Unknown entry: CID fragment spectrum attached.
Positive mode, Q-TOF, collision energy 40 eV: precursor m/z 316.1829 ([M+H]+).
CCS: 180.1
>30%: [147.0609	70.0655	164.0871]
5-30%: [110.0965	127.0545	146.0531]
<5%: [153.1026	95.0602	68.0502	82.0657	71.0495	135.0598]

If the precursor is [M+H]+, then M = 316.1829 - 1.0073 = 315.1756 Da.
10 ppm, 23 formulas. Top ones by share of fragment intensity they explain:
C8H23F2N9S -2.8 ppm, 93%
C18H22FN3O +3.0 ppm, 98%
C11H19F2N9 +7.9 ppm, 93%
Assigned: C18H22FN3O; ppm error +3.0; rings + double bonds 9.
Formulas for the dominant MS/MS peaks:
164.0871 C10H11FN+, loss of C8H12N2O
153.1026 C8H13N2O+, loss of C10H10FN
147.0609 C10H8F+, loss of C8H15N3O
146.0531 C10H7F+, loss of C8H16N3O
127.0545 C10H7+, loss of C8H16FN3O
110.0965 C7H12N+, loss of C11H11FN2O
70.0655 C4H8N+, loss of C14H15FN2O
Product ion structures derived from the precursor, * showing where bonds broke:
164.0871 *NC1C2Cc3cc(F)ccc3C21
153.1026 *C(=O)NCC1CCN1C1CC1
147.0609 *C1C2Cc3cc(F)ccc3C12
146.0531 *C1C2Cc3cc(F)ccc3C12
Result: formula C18H22FN3O, SMILES O=C(NCC1CCN1C1CC1)NC1C2Cc3cc(F)ccc3C21
